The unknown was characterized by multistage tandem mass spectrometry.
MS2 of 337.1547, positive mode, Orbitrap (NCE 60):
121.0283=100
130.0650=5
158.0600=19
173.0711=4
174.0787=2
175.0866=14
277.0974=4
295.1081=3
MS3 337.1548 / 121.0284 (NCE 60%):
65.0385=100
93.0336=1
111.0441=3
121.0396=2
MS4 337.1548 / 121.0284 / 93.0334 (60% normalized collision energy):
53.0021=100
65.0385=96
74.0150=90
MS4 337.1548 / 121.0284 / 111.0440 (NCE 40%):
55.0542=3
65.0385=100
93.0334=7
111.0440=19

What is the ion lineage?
C20H21N2O3+, minus C13H16N2O gives C7H5O2+, minus CO gives C6H5O+
So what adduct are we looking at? [M+H]+
Which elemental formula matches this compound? C20H20N2O3
Any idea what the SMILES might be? CC(C)Oc1ccc(C(=O)NCc2cncc(-c3ccoc3)c2)cc1
